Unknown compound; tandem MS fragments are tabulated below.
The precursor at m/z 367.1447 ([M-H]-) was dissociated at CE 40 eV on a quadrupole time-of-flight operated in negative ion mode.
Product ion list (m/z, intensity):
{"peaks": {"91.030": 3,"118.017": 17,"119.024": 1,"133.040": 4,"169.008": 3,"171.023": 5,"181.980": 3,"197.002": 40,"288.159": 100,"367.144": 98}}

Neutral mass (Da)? 368.1518
Write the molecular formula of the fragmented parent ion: C16H23N4O4S-
List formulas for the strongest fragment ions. 288.159 C15H20N4O2-, 197.002 C7H5N2O3S-, 171.023 C6H7N2O2S-, 169.008 C6H5N2O2S-, 133.040 C7H5N2O-
Any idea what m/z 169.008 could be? C6H5N2O2S-
Interpret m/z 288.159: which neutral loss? CH3O2S
Best-fit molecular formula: C16H24N4O4S
RDBE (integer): 7
Which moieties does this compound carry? tertiary amine; urea; pyridine; piperazine
Proposed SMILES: C1CN(C(=O)Nc2ccc(S(C)(=O)=O)nc2)CCN1CC1CCCO1
